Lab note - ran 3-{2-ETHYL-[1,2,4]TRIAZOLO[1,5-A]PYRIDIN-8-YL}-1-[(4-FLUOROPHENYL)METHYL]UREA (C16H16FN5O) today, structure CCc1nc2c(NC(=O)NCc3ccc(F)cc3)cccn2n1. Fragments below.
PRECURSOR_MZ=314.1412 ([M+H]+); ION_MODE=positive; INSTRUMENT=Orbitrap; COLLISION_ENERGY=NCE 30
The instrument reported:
109.045 68 C7H6F+
163.098 35 C8H11N4+
189.077 100 C9H9N4O+
271.136 5
314.142 13 C16H17FN5O+
